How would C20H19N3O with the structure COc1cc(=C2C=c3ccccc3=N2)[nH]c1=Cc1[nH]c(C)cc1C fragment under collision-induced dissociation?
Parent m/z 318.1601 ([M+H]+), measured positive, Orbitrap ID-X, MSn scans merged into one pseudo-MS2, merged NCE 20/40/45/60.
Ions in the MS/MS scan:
strong (>30%): 286.1344 [C19H16N3+] 318.1604 [C20H20N3O+]
medium (5-30%): 169.0761 [C11H9N2+] 259.1232 270.1029 [C18H12N3+] 271.1107 288.1136 [C18H14N3O+] 303.1370 [C19H17N3O+]
